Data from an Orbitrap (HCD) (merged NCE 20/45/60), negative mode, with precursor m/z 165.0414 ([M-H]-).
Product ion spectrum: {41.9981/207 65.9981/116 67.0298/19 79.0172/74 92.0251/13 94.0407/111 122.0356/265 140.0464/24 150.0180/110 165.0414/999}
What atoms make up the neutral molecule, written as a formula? C6H6N4O2. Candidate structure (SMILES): Cn1c(=O)[nH]c(=O)c2[nH]cnc21. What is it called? 3-Methylxanthine.
